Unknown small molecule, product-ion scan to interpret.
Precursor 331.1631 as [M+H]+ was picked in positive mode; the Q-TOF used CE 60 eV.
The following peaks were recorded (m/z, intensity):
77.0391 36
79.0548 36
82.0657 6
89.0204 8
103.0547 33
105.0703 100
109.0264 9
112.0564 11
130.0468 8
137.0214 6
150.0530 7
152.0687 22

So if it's [M+H]+, the molecule itself is 331.1631 - 1.0073 = 330.1558 Da.
Accurate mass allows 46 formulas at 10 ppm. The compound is C16H21F3N2O2 (+0.9 ppm, 6 rings plus double bonds).
Key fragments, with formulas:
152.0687 C6H9F3N+, loss of C10H13NO2
109.0264 C4H4F3+, loss of C12H18N2O2
105.0703 C8H9+, loss of C8H13F3N2O2
103.0547 C8H7+, loss of C8H15F3N2O2
77.0391 C6H5+, loss of C10H17F3N2O2; phenyl
Substructures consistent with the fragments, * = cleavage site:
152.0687 *C1CN(C)CC1C(F)(F)F
105.0703 *Cc1cccc(C*)c1
103.0547 *Cc1cccc(C*)c1
77.0391 *c1cccc(*)c1
The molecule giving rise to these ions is N(Cc1cccc(COC)c1)C(=O)C1CN(C)CC1C(F)(F)F (C16H21F3N2O2).
